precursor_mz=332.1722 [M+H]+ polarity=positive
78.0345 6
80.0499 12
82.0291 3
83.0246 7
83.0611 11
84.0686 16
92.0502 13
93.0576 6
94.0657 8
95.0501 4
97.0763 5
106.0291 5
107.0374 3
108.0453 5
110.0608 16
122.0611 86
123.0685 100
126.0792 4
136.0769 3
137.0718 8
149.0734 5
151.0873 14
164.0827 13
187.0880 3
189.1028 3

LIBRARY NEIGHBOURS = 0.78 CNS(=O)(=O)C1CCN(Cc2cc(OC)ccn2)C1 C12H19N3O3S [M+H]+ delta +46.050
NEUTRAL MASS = 331.1644
CANDIDATE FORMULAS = C11H24F3N5OS (-1.3 ppm), C16H21N5O3 (+1.5 ppm), C13H22FN5O4 (-2.0 ppm), C15H26ClN3O3 (-4.1 ppm); 35 CHNOPSFCl formulas within 10 ppm
FORMULA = C16H21N5O3
SMILES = COc1ccnc(CN2CCC(NC(C)=O)(c3nc(C)no3)C2)c1
INSTRUMENT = Bruker timsTOF Pro 2
COLLISION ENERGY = 60 eV
CCS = 178.2
